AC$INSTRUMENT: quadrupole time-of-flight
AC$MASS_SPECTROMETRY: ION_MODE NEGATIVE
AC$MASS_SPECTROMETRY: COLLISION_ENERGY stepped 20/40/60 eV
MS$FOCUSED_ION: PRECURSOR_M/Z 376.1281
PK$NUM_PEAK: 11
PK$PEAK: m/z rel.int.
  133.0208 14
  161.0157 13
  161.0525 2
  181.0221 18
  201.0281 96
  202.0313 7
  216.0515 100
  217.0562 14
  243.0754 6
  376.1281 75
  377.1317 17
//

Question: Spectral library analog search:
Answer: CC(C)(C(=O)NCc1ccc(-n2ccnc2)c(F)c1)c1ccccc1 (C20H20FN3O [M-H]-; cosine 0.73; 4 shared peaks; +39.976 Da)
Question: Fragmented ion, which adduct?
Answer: [M-H]-
Question: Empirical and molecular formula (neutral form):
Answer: C19H18F3N3O2
Question: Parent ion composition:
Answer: C19H17F3N3O2-
Question: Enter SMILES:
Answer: CC(=O)Nc1ccc(NC2CCN(c3ccccc3)C2=O)c(C(F)(F)F)c1
